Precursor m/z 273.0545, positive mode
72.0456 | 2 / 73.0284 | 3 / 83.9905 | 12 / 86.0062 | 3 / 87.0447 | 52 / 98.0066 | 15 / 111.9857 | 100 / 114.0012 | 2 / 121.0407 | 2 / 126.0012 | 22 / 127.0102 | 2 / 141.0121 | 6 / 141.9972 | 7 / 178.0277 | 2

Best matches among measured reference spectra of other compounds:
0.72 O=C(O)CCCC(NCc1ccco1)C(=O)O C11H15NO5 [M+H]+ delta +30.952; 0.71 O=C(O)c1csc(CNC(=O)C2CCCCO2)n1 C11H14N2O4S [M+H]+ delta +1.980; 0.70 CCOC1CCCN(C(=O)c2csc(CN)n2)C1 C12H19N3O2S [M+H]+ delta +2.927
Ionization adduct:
[M+H]+
Which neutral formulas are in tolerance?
C10H12N2O5S (+2.0 ppm), C13H9ClN4O (+2.7 ppm), C10H15ClF2O2S (+8.4 ppm); 45 CHNOPSFCl formulas within 10 ppm
Molecular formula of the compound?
C10H12N2O5S
Write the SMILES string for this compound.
O=C(O)c1csc(CNC(=O)C2COCCO2)n1
Instrument:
Bruker timsTOF Pro 2
Energy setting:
60 eV
CCS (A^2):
159.3
